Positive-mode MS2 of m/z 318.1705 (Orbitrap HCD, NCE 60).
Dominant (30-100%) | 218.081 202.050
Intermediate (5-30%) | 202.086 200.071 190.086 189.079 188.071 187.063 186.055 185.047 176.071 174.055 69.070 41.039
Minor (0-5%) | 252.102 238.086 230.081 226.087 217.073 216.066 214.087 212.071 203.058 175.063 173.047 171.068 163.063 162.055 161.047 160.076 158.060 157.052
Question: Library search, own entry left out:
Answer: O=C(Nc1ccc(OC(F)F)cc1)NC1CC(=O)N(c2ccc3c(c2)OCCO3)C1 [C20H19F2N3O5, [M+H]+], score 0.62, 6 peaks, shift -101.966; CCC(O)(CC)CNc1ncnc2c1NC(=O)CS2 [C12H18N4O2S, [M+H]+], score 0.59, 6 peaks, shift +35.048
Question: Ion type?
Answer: [M+H]+
Question: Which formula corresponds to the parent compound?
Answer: C18H23NO4
Question: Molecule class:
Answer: Furopyridines
Question: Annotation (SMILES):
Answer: COc1c2c(nc3occc13)C(CC=C(C)C)(OC)C(O)CC2
Question: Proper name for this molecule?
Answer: Haplophyllidine
Question: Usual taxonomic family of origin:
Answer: Rutaceae
